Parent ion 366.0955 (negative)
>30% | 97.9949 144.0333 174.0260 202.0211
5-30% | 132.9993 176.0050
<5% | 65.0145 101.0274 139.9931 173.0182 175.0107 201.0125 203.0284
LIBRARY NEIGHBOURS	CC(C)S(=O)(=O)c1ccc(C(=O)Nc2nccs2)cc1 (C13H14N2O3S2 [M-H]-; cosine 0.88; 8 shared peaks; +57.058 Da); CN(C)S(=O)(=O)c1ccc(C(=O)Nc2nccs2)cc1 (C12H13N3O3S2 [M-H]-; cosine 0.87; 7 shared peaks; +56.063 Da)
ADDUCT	[M-H]-
CANDIDATE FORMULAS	C16H21N3O3S2 (+0.9 ppm), C15H17N3O8 (+3.3 ppm), C14H18N5O5P (-4.8 ppm), C11H25ClF2N3O2PS (-9.2 ppm); 114 CHNOPSFCl formulas within 10 ppm
FORMULA	C16H21N3O3S2
FRAGMENTS	202.0211 C10H6N2OS-, 97.9949 C3H2N2S-
SMILES	CCCN(CCC)S(=O)(=O)c1ccc(C(=O)Nc2nccs2)cc1
INSTRUMENT	Bruker timsTOF Pro 2
COLLISION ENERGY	60 eV
CCS	192.1
